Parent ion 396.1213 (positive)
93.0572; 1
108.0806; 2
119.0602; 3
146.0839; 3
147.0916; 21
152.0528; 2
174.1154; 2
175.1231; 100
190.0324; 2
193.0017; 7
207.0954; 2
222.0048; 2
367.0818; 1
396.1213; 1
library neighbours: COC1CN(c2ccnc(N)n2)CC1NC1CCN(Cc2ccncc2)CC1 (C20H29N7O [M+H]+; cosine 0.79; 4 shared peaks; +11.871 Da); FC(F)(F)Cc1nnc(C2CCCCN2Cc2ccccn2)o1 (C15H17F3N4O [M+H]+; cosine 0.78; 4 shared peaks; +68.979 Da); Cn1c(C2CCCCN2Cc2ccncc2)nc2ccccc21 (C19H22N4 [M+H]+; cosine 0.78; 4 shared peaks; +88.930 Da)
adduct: [M]+
formula: C21H22N3OS2+
class: Organoheterocyclic compounds / Benzothiazoles
smiles: CCn1c(=Cc2cccc[n+]2CC)sc(=C2Sc3ccccc3N2C)c1=O
name: 2-[[3-Ethyl-4-oxo-5-[3-methylbenzothiazole-2(3H)-ylidene]thiazolidine]-2-ylidenemethyl]-1-ethylpyridinium
instrument: Orbitrap ID-X
collision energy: NCE 45%
